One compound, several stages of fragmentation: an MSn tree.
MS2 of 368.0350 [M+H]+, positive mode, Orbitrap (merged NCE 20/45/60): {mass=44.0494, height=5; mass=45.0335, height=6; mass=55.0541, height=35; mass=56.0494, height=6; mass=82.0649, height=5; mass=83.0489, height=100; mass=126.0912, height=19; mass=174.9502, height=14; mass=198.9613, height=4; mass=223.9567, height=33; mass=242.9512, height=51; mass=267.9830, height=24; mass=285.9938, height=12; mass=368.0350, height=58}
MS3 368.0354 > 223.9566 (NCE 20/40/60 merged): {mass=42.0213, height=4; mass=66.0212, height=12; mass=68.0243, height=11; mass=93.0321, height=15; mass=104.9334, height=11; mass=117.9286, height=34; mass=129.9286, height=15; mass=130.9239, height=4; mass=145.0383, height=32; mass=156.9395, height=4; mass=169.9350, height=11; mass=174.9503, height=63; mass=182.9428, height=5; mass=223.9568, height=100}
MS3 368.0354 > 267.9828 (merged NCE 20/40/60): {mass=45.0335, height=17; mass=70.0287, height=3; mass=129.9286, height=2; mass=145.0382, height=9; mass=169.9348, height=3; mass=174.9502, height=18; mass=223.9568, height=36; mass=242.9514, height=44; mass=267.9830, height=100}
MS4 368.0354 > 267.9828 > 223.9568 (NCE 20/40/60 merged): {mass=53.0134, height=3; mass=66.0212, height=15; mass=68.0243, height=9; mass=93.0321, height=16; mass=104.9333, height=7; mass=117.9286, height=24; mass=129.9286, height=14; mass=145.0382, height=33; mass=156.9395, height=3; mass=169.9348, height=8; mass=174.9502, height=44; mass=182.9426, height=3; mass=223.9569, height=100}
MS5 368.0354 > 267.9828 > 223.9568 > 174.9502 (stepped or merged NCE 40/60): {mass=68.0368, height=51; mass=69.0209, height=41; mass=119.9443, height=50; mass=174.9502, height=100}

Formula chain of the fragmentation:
C13H15BrN5O3+ -(C7H12O3)-> C6H3BrN5+
C13H15BrN5O3+ -(C5H8O2)-> C8H7BrN5O+ -(C2H4O)-> C6H3BrN5+
Formula	C13H14BrN5O3
Smiles	C1CC2(COCCN2C(=O)c2nc3ncc(Br)cn3n2)CO1
